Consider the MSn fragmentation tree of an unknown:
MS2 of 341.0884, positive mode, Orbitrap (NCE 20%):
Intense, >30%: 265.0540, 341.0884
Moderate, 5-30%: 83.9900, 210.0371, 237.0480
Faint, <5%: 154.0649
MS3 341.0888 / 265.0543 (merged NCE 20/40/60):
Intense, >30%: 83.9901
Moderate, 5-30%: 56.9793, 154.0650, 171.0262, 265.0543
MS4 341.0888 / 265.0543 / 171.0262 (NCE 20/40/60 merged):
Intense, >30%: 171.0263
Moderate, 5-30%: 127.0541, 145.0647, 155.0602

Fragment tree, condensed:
C17H17N4S2+, minus C3H8S gives C14H9N4S+
1. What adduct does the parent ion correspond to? [M+H]+
2. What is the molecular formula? C17H16N4S2
3. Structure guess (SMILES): CCCSCc1nnc2sc(-c3cccc4ccccc34)nn12
